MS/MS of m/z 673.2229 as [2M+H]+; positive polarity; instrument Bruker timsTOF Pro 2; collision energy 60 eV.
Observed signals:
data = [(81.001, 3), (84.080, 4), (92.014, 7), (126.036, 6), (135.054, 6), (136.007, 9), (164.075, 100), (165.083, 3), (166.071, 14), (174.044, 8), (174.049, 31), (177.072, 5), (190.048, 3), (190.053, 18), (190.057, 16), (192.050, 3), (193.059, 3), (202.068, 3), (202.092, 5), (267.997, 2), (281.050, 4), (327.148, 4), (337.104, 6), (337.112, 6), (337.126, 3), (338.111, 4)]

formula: C12H18F2N4O3S
fragments: 281.050 C11H10FN4O2S+, 84.080 C5H10N+, 81.001 CH5O2S+
smiles: CC1CN(C(=O)Nc2cnn(CC(F)F)c2)CCS(=O)(=O)C1
name: N-[1-(2,2-difluoroethyl)-1H-pyrazol-4-yl]-6-methyl-1,1-dioxo-1lambda6,4-thiazepane-4-carboxamide
